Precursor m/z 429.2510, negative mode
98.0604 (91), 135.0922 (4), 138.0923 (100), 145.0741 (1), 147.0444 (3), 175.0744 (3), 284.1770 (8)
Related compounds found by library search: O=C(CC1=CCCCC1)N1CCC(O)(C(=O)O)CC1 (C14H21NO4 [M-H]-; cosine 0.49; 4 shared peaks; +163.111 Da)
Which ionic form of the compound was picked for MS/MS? [M+HCOO]-
Formula: C22H32N4O2
Molecular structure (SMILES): Cn1cncc1C1CN(C(=O)C(C2CC2)C2CC2)CC1CNC(=O)C1(C)CC1
Instrument: Bruker timsTOF Pro 2
Energy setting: 60 eV
Collision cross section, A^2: 207.2
